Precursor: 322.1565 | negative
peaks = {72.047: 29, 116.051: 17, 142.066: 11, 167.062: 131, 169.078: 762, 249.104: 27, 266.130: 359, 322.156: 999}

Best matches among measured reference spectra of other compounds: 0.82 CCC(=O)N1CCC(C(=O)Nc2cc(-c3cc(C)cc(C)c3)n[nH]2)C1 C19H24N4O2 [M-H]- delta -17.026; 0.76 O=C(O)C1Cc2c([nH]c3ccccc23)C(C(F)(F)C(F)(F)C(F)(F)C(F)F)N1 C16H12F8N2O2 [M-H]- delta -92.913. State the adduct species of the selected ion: [M-H]-. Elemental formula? C19H21N3O2. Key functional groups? amide, benzene ring, pyridine, pyrrolidine. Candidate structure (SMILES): CCC(=O)N1CCC(C(=O)Nc2ncccc2-c2ccccc2)C1. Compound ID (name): N-(3-phenylpyridin-2-yl)-1-propanoylpyrrolidine-3-carboxamide. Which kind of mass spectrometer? Bruker timsTOF Pro 2. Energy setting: 20/40/60 eV combined. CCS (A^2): 180.7.
